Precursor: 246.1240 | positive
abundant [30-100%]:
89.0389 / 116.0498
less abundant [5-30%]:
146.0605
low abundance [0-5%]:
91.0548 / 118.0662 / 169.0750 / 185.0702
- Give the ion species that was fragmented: [M+H]+
- Deduce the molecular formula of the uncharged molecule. C13H15N3O2
- Fragment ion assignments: 146.0605 C9H8NO+, 116.0498 C8H6N+, 89.0389 C7H5+
- What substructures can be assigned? amide, methoxy, secondary amine, nitrile, benzene ring
- Structure, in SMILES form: COc1cc(C#N)ccc1CNC1(C(N)=O)CC1
- Instrument: Bruker timsTOF Pro 2
- CE: 40 eV
- CCS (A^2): 161.1
